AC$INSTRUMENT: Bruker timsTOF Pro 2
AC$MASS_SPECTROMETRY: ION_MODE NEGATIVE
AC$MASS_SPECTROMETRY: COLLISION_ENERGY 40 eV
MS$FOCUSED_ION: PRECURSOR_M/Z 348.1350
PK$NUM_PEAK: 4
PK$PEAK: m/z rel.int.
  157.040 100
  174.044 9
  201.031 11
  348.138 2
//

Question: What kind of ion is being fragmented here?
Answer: [M-H]-
Question: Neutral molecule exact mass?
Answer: 349.1426
Question: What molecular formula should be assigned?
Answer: C20H19N3O3
Question: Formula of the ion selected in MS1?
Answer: C20H18N3O3-
Question: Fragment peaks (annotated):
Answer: 201.031 C10H5N2O3-; 174.044 C9H6N2O2-; 157.040 C9H5N2O-
Question: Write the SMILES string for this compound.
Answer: CC1c2ccccc2CCN1C(=O)Cn1c(=O)[nH]c2ccccc2c1=O
